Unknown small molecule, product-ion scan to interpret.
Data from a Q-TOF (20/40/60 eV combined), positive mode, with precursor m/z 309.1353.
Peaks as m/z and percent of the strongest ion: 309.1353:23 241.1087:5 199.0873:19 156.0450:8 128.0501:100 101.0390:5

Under [M+H]+, neutral M equals 309.1353 - 1.0073 = 308.1280 Da.
For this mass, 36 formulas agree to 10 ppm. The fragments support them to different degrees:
C14H17FN4O3 -1.4 ppm, 96%
C17H16N4O2 +2.3 ppm, 100%
C15H21N2O3P -3.1 ppm, 96%
C12H17ClN8 +5.0 ppm, 96%
C10H13FN10O +7.3 ppm, 100%
Equal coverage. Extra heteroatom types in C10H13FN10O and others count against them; C17H16N4O2 stands (+2.3 ppm, RDBE 12).
Here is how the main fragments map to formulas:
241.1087 C13H13N4O+, loss of C4H4O
199.0873 C12H11N2O+, loss of C5H6N2O
156.0450 C10H6NO+, loss of C7H11N3O
128.0501 C9H6N+, loss of C8H11N3O2
Everything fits CN(Cc1noc(C2CC2)n1)C(=O)c1ccc2ccccc2n1, a C17H16N4O2 molecule.
